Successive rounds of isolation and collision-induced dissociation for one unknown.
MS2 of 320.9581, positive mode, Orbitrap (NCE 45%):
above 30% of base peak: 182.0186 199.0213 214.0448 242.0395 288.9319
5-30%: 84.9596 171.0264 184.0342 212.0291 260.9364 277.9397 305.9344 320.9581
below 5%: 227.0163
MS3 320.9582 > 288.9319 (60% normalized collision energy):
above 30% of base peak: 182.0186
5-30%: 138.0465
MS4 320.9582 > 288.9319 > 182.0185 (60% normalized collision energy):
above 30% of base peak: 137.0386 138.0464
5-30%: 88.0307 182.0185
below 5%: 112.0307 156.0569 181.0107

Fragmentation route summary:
C14H10BrO2S+ -(CH4O)-> C13H6BrOS+ -(CBrO)-> C12H6S+
Question: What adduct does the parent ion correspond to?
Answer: [M+H]+
Question: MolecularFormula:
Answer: C14H9BrO2S
Question: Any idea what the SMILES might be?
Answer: COc1cc2ccccc2c(=O)c2cc(Br)sc12
